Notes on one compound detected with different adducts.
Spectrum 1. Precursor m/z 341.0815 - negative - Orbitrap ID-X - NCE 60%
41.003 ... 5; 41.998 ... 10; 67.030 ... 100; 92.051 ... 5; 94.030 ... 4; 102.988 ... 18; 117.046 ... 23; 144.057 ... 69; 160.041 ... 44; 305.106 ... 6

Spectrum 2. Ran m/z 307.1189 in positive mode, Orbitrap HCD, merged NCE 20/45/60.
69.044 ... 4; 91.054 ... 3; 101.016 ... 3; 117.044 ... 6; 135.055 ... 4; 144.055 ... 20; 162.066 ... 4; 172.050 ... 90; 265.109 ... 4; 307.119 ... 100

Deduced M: 306.1121 from 341.0815 as [M+Cl]-, 306.1116 from 307.1189 as [M+H]+.
Identify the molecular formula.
C17H14N4O2
Fragment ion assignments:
from the [M+Cl]- precursor, 160.041 C9H6NO2-, 144.057 C8H6N3-, 92.051 C6H6N-, 67.030 C3H3N2-, 41.998 CNO-
Please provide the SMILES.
c1ccc(NC(=O)c2ccc(-n3cccn3)nc2)cc1C(C)=O
